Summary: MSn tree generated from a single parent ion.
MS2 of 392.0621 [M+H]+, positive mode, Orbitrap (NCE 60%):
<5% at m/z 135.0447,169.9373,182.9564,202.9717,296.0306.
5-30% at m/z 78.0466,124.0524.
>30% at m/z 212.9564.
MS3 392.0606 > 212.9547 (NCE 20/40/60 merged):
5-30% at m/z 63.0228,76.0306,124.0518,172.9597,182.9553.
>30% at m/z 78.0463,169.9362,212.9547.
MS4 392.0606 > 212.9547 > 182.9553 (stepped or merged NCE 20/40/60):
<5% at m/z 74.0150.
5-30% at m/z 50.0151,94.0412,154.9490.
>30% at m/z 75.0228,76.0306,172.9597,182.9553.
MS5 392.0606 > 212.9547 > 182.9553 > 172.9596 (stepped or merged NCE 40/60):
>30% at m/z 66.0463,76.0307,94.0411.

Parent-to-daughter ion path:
C17H19BrN3O3+ -(C9H13N3O)-> C8H6BrO2+
{"formula": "C17H18BrN3O3", "smiles": "COc1ccc(Br)c(C(=O)N2CCCC(Oc3ccncn3)C2)c1"}
